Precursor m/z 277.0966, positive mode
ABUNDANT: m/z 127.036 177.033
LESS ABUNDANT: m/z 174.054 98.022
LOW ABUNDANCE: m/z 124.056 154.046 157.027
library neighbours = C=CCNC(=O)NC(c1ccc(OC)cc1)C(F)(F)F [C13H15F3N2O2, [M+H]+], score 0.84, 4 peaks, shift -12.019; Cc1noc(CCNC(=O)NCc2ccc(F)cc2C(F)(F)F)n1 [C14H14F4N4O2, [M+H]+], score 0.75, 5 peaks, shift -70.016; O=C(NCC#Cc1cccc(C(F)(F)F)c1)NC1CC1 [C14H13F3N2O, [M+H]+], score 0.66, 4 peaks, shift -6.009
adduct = [M+H]+
candidate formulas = C17H12N2O2 (-2.0 ppm), C12H12F4N2O (+2.7 ppm), C12H15F3N2S (-5.4 ppm), C7H13FN8OS (-8.6 ppm), C7H19ClFN4O2P (-9.0 ppm); 36 CHNOPSFCl formulas within 10 ppm
formula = C12H12F4N2O
smiles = C=CCNC(=O)NC(c1ccc(F)cc1)C(F)(F)F
name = 3-(prop-2-en-1-yl)-1-[2,2,2-trifluoro-1-(4-fluorophenyl)ethyl]urea
instrument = Bruker timsTOF Pro 2
collision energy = 40 eV
ccs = 153.9
